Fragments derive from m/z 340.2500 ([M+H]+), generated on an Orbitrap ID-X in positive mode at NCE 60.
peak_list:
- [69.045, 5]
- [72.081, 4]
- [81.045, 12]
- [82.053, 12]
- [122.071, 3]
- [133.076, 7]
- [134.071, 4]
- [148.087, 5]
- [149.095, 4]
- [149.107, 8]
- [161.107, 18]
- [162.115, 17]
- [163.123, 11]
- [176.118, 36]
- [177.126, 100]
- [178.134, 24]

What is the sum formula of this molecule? C20H29N5. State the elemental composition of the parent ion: C20H30N5+. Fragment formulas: 178.134 C10H16N3+; 177.126 C10H15N3+; 176.118 C10H14N3+; 162.115 C10H14N2+; 161.107 C10H13N2+. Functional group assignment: secondary amine, pyridine, pyrrolidine, imidazole. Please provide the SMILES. c1cc(CNC(c2ncc[nH]2)C2CCCCC2)cc(N2CCCC2)n1.
